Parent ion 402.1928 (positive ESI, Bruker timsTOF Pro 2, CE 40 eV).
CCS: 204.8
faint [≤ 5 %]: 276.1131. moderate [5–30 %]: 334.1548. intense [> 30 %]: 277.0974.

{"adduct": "[M+H]+", "formula": "C23H23N5O2", "fragments": "334.1548 C20H20N3O2+, 277.0974 C17H13N2O2+, 276.1131 C17H14N3O+", "smiles": "COc1ccc(-c2nn(-c3ccccc3)cc2C(=O)NCCCn2ccnc2)cc1"}
